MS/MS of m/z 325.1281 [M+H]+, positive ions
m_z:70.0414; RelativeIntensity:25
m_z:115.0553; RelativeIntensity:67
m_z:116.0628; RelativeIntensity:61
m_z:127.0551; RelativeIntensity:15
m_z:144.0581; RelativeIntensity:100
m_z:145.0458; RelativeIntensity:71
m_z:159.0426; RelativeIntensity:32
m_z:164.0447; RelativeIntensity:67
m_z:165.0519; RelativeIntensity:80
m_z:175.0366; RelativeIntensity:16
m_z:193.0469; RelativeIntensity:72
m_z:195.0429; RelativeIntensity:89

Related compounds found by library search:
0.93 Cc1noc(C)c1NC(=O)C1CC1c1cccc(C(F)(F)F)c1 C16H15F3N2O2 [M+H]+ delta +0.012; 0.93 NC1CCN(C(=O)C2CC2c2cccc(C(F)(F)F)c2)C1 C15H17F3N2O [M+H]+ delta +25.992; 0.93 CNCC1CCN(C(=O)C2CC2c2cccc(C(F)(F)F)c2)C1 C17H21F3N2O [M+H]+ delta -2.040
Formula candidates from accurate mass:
C12H17ClN8O (-1.7 ppm), C15H15F3N4O (+3.2 ppm), C12H22ClFN4OS (+6.6 ppm), C14H17FN4O4 (-7.9 ppm); 52 CHNOPSFCl formulas within 10 ppm
Suggest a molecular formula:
C15H15F3N4O
Precursor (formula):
C15H16F3N4O+
Please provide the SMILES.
CN(Cc1nnc[nH]1)C(=O)C1CC1c1cccc(C(F)(F)F)c1
Which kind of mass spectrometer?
Bruker timsTOF Pro 2
Energy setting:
60 eV
Collision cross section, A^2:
179.6
